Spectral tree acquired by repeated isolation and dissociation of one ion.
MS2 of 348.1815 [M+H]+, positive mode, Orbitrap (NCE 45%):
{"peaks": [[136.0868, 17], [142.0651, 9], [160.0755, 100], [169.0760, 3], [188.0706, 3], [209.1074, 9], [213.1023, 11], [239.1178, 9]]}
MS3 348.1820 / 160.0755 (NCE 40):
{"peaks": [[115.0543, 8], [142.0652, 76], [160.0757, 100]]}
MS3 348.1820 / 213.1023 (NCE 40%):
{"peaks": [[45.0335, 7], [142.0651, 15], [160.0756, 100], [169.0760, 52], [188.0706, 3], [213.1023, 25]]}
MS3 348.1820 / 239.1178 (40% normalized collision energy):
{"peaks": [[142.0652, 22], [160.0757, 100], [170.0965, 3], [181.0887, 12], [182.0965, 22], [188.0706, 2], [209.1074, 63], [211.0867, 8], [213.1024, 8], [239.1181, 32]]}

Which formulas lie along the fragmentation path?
C20H22N5O+, minus C7H9N3 gives C13H13N2O+
C20H22N5O+, minus C5H7N3 gives C15H15N2O+
1. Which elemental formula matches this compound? C20H21N5O
2. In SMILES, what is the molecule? Cc1ccc2nc(C(=O)N3CCN(c4ccnc(C)n4)CC3)ccc2c1
3. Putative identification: 6-methyl-2-[4-(2-methylpyrimidin-4-yl)piperazine-1-carbonyl]quinoline
